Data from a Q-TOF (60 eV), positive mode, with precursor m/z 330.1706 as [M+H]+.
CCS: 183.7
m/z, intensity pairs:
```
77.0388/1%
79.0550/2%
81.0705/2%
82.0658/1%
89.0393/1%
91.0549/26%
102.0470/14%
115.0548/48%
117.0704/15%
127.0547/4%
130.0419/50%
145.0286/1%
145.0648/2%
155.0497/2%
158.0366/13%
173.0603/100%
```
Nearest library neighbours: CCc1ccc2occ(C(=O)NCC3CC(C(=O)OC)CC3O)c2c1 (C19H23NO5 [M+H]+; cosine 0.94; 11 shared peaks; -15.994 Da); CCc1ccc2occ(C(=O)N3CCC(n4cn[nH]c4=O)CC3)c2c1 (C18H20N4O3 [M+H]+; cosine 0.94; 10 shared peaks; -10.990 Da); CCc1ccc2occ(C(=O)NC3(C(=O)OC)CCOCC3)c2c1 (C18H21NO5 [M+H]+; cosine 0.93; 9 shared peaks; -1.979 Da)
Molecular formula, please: C19H23NO4
Structure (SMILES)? CCc1ccc2occ(C(=O)N3CCC(CC(=O)OC)CC3)c2c1
Structure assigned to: methyl 2-[1-(5-ethyl-1-benzofuran-3-carbonyl)piperidin-4-yl]acetate
